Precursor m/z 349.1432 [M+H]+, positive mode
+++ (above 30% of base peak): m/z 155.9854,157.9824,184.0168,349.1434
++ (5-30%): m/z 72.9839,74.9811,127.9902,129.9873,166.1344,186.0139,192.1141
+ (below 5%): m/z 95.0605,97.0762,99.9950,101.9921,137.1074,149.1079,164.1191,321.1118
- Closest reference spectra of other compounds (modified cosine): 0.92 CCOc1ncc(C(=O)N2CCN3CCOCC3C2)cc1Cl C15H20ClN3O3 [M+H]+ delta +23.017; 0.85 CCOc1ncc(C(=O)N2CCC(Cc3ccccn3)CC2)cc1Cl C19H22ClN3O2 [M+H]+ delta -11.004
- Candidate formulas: C12H18F2N6O4 (+0.5 ppm), C17H21ClN4O2 (+1.8 ppm), C12H26F2N2O3S2 (+1.8 ppm), C15H17FN6O3 (+3.8 ppm), C18H24N2OS2 (+8.4 ppm); 83 CHNOPSFCl formulas within 10 ppm
- Suggest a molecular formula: C17H21ClN4O2
- Fragmentation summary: 184.0168 C8H7ClNO2+; 155.9854 C6H3ClNO2+; 127.9902 C5H3ClNO+
- Assign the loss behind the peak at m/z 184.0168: C9H15N3
- Translate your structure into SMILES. CCOc1ncc(C(=O)N2CCCC(c3cc(C)[nH]n3)C2)cc1Cl
- MS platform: Bruker timsTOF Pro 2
- Energy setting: stepped 20/40/60 eV
- CCS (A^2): 187.7
